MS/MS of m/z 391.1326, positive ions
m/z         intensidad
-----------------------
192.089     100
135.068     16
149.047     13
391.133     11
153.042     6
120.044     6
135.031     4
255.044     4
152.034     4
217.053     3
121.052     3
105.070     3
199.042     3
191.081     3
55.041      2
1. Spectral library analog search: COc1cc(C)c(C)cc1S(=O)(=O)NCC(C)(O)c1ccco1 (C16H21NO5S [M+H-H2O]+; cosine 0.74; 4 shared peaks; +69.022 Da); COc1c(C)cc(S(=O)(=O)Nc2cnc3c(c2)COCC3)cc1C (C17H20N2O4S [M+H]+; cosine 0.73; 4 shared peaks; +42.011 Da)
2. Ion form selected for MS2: [M+H]+
3. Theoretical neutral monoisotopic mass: 390.1249
4. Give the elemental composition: C19H22N2O5S
5. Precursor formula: C19H23N2O5S+
6. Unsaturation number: 10
7. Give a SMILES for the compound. N(c1ccc2c(c1)C(=O)N(C)CCO2)S(=O)(=O)c1cc(C)c(C)cc1OC
8. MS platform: Orbitrap ID-X
9. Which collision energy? stepped or merged NCE 20/30/60
